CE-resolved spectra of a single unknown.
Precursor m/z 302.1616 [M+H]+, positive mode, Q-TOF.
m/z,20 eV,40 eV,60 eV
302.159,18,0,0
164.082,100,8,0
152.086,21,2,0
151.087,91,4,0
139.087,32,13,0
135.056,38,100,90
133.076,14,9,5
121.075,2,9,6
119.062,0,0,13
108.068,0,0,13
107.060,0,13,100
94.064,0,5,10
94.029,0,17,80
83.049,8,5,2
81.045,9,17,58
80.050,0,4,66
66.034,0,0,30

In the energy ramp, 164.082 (C8H10N3O+) starts as the base peak and 107.060 (C6H7N2+) ends as it.
- Assign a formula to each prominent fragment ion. 164.082 C8H10N3O+, 151.087 C8H11N2O+, 139.087 C7H11N2O+, 135.056 C7H7N2O+, 133.076 C8H9N2+, 119.062 C7H7N2+, 108.068 C6H8N2+, 107.060 C6H7N2+
- Top-ranked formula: C15H19N5O2
- Top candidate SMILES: n1cc(C2OCCC2CNC(=O)c2cnc(C)nc2C)c[nH]1
